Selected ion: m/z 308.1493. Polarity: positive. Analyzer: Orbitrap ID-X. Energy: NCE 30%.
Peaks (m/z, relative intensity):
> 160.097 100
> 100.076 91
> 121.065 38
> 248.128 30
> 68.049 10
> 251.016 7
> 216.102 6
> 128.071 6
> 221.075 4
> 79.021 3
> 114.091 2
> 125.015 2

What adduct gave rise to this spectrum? [M+H]+
Which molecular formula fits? C16H21NO5
Connectivity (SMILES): COC(=O)C1CC(OC)CN1C(=O)Cc1cccc(OC)c1
